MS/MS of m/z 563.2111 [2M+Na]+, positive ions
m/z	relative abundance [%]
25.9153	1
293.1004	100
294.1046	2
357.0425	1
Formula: C14H14N4O2
Instrument: Bruker timsTOF Pro 2
Collision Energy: stepped 20/40/60 eV
Ccs: 234.9
